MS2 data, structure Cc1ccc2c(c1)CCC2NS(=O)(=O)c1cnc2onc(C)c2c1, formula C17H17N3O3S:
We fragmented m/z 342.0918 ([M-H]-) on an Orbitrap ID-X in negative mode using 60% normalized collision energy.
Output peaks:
Large:
63.9620 / 118.0168
Medium:
41.9981 / 61.9701 / 64.0188 / 64.9698 / 65.9981 / 106.0168 / 119.0246 / 121.0039 / 134.0117 / 144.0814
